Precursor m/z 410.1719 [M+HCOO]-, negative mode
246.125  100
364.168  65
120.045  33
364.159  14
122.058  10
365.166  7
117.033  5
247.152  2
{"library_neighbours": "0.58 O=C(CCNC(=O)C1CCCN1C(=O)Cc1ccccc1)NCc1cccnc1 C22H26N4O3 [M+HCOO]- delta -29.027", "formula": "C21H23N3O3", "smiles": "NC(=O)c1ccc(CNC(=O)C2CCCN2C(=O)Cc2ccccc2)cc1", "name": "N-[(4-carbamoylphenyl)methyl]-1-(2-phenylacetyl)pyrrolidine-2-carboxamide", "instrument": "Bruker timsTOF Pro 2", "collision_energy": "20/40/60 eV combined", "ccs": "198.2"}
